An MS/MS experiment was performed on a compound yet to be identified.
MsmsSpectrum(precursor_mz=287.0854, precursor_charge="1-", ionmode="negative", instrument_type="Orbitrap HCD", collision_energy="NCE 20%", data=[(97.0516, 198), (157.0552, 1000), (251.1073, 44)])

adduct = [M+Cl]-
formula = C10H16N6S
smiles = CN=C(NC#N)NCCSCc1nc[nH]c1C
name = cimetidine
